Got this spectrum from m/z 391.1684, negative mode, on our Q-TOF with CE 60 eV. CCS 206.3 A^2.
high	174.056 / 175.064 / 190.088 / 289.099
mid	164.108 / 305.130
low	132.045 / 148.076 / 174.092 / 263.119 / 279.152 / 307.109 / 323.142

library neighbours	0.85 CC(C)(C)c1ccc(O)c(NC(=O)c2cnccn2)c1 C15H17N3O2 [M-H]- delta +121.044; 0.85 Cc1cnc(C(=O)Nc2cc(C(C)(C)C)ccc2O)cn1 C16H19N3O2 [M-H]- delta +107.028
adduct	[M-H]-
formula	C23H24N2O4
fragments	307.109 C18H15N2O3-, 305.130 C19H17N2O2-, 289.099 C18H13N2O2-, 263.119 C17H15N2O-, 190.088 C11H12NO2-, 175.064 C10H9NO2-, 174.056 C10H8NO2-, 164.108 C10H14NO-
groups	amide, phenol, benzene ring, furan
smiles	Cc1ccc(C(=O)Nc2cc(C(C)(C)C)ccc2O)cc1NC(=O)c1ccco1
